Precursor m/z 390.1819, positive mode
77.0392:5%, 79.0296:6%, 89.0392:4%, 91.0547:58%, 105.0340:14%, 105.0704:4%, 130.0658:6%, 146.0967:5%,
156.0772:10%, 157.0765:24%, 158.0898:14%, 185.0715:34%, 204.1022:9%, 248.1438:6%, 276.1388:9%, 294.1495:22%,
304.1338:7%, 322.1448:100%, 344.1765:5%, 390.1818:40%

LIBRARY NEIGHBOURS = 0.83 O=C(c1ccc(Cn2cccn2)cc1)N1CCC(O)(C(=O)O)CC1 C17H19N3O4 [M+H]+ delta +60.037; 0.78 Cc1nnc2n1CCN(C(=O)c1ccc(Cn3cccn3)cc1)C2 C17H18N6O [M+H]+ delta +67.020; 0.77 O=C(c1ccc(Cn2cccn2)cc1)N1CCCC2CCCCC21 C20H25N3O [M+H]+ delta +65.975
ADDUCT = [M+H]+
NEUTRAL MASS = 389.1739
FORMULA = C23H23N3O3
FRAGMENTS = 322.1448 C20H20NO3+; 294.1495 C19H20NO2+; 185.0715 C11H9N2O+; 157.0765 C10H9N2+; 91.0547 C7H7+
SMILES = C1CC(C(=O)O)(c2ccccc2)CCN1C(=O)c1ccc(Cn2cccn2)cc1
NAME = 4-phenyl-1-{4-[(1H-pyrazol-1-yl)methyl]benzoyl}piperidine-4-carboxylic acid
INSTRUMENT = Bruker timsTOF Pro 2
COLLISION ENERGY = 20/40/60 eV combined
CCS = 202.9
